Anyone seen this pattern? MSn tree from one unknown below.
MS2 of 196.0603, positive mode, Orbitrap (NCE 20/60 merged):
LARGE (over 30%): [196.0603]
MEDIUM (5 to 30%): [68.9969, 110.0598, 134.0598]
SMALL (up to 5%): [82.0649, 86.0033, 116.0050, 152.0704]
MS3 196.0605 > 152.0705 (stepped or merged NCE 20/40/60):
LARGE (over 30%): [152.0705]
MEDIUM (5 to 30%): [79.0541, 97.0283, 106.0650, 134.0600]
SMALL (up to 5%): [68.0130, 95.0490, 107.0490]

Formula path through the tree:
C9H10NO4+ -(CO2)-> C8H10NO2+
1. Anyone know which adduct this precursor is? [M+H]+
2. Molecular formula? C9H9NO4
3. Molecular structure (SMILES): C(=O)(O)c1c(O)cc(=O)n2c1CCC2
